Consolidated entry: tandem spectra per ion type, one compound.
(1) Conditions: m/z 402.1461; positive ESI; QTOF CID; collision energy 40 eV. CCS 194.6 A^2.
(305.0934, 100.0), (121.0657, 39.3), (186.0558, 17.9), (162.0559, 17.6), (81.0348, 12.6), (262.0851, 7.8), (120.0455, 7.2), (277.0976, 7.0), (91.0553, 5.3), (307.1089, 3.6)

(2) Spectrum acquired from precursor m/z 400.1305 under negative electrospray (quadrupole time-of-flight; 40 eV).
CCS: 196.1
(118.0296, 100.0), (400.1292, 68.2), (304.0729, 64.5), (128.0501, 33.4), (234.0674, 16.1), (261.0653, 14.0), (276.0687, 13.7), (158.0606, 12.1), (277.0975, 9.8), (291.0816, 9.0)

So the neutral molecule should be 401.1388 from 402.1461 as [M+H]+, 401.1378 from 400.1305 as [M-H]-.
Q: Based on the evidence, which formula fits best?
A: C23H19N3O4
Q: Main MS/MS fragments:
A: from the [M+H]+ precursor, 305.0934 C18H13N2O3+; 262.0851 C17H12NO2+; 162.0559 C9H8NO2+; 121.0657 C8H9O+; 81.0348 C5H5O+
Q: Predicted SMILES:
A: COc1cccc(C2c3c(-c4ccccc4O)n[nH]c3C(=O)N2Cc2ccco2)c1
Q: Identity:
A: 5-[(furan-2-yl)methyl]-3-(2-hydroxyphenyl)-4-(3-methoxyphenyl)-1H,4H,5H,6H-pyrrolo[3,4-c]pyrazol-6-one
